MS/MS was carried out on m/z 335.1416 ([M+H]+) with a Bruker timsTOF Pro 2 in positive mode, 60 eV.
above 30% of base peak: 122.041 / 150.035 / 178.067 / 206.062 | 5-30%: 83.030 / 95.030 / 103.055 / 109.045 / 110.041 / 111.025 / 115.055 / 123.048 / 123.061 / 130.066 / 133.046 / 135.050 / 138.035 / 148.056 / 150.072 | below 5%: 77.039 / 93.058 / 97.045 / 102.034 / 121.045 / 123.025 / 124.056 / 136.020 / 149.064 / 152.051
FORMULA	C17H19FN2O4
SMILES	CC1(C(=O)O)CCN(C(=O)c2cc(N3CCCC3=O)ccc2F)C1
NAME	1-[2-fluoro-5-(2-oxopyrrolidin-1-yl)benzoyl]-3-methylpyrrolidine-3-carboxylic acid
